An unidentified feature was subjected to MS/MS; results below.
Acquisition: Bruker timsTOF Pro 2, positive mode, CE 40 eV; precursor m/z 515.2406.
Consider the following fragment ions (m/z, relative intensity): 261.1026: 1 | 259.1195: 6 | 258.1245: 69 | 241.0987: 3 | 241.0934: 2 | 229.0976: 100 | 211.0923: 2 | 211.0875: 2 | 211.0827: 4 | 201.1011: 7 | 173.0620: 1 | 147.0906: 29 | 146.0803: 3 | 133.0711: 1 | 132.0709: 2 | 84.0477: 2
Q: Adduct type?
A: [2M+H]+
Q: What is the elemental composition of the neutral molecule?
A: C14H15N3O2
Q: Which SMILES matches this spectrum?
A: Cc1cc2cc(NC(=O)C3CNC(=O)C3)ccc2[nH]1
